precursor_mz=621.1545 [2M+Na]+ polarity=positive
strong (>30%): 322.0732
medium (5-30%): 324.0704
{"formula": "C13H17NO5S", "instrument": "Bruker timsTOF Pro 2", "collision_energy": "20 eV", "ccs": "239.7"}
